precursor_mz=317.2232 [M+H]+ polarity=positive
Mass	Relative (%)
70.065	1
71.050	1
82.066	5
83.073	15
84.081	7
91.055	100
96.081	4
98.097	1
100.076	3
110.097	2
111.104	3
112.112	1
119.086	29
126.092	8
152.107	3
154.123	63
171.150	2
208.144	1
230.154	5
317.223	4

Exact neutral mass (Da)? 316.2151. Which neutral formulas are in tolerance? C19H28N2O2 (+2.7 ppm), C18H33ClO2 (-3.1 ppm), C14H29ClN6 (+5.4 ppm); 12 CHNOPSFCl formulas within 10 ppm. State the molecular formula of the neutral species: C19H28N2O2. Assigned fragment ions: 230.154 C15H20NO+; 154.123 C9H16NO+; 126.092 C7H12NO+; 119.086 C9H11+; 91.055 C7H7+; 84.081 C5H10N+; 83.073 C5H9N+; 82.066 C5H8N+. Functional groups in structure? amide; tertiary amine; benzene ring; piperidine. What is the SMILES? CCC(C(=O)NC1CCN(C2CCOC2)CC1)c1ccccc1. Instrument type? Bruker timsTOF Pro 2. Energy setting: 40 eV. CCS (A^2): 179.0.
